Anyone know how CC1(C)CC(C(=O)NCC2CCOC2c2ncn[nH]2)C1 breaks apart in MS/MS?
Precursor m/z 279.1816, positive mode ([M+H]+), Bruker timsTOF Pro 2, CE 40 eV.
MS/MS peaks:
78.0343: 3 <C5H4N+>
83.0495: 9 <C5H7O+>
83.0857: 23 <C6H11+>
95.0608: 5
98.0352: 2 <C3H4N3O+>
111.0810: 3 <C7H11O+>
122.0717: 49 <C6H8N3+>
124.0872: 6 <C6H10N3+>
134.0718: 11 <C7H8N3+>
140.0823: 21 <C6H10N3O+>
152.0822: 100 <C7H10N3O+>
169.1091: 12 <C7H13N4O+>
CCS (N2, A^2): 169.8
